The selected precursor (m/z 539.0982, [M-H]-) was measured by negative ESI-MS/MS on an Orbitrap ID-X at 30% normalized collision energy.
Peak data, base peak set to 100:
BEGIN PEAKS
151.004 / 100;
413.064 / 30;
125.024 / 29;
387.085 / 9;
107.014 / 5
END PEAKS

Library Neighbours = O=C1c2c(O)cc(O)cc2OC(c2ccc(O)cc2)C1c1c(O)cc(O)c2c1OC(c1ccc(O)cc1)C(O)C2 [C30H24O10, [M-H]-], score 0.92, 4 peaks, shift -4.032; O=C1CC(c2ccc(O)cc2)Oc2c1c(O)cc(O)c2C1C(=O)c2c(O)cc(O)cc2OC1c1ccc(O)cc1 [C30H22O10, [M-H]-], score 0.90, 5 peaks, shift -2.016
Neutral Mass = 540.1056
Candidate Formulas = C30H20O10 (-0.3 ppm), C19H28Cl2FN6O3PS (+2.3 ppm), C18H22FN10O3PS2 (+2.8 ppm), C24H16N10O4S (-4.1 ppm), C39H18ClF (-4.9 ppm); 373 CHNOPSFCl formulas within 5 ppm
Formula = C30H20O10
Fragments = 151.004 C7H3O4-, 125.024 C6H5O3-, 107.014 C6H3O2-
Rdbe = 21
Class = Flavonoids / Biflavonoids and polyflavonoids
Name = Volkensiflavone
Smiles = O=C1c2c(O)cc(O)cc2OC(c2ccc(O)cc2)C1c1c(O)cc(O)c2c(=O)cc(-c3ccc(O)cc3)oc12
Reported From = Garcinia multiflora, Garcinia macrophylla and others
